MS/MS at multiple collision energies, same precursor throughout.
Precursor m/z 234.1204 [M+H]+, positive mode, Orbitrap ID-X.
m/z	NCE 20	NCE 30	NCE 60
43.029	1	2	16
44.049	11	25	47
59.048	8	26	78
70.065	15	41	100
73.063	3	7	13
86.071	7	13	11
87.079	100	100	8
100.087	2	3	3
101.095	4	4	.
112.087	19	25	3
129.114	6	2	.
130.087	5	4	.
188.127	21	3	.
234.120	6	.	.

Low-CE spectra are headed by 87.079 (C3H9N3+); high-CE spectra are headed by 70.065 (C4H8N+).
Q: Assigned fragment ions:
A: 188.127 C7H16N4O2+, 112.087 C5H10N3+, 87.079 C3H9N3+, 86.071 C3H8N3+, 73.063 C2H7N3+, 70.065 C4H8N+, 59.048 CH5N3+, 44.049 C2H6N+
Q: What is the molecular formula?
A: C7H15N5O4
Q: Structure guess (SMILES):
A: COC(=O)C(N)CCCN=C(N)N[N+](=O)[O-]
